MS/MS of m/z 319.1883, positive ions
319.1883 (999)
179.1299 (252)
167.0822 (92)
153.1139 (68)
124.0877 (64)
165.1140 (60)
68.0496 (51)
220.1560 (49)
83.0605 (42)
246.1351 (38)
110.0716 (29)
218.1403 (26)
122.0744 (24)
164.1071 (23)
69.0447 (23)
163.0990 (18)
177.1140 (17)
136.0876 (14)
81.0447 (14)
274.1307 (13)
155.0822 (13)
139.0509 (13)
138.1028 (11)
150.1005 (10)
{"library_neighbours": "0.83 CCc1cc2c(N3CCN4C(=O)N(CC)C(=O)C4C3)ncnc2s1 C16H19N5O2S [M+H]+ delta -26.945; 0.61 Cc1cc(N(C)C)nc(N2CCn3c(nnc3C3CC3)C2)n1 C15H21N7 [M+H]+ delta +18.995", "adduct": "[M+H]+", "formula": "C15H22N6O2", "fragments": "179.1299 C9H15N4+; 167.0822 C8H11N2O2+; 165.1140 C8H13N4+; 153.1139 C7H13N4+; 124.0877 C6H10N3+", "smiles": "CCc1nnc(N2CCN3C(=O)N(CC)C(=O)C3C2)nc1CC", "instrument": "Bruker timsTOF Pro 2", "collision_energy": "stepped 20/40/60 eV", "ccs": "171.2"}
